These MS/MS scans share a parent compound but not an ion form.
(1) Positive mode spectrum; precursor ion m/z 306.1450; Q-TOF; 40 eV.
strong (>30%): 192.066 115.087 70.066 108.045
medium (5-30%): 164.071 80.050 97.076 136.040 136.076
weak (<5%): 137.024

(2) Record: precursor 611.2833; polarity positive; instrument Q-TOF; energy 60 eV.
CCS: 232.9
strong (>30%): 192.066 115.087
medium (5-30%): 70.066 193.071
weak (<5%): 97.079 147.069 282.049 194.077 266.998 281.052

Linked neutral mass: 305.1377 from 306.1450 as [M+H]+; 305.1380 from 611.2833 as [2M+H]+
Composition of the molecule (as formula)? C15H19N3O4
Formula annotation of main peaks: from the [M+H]+ precursor, 192.066 C10H10NO3+, 164.071 C9H10NO2+, 115.087 C5H11N2O+, 108.045 C6H6NO+, 70.066 C4H8N+
Any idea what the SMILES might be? CCC(=O)Nc1ccc(O)c(C(=O)NC2CCCNC2=O)c1
What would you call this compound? 2-hydroxy-N-(2-oxopiperidin-3-yl)-5-propanamidobenzamide
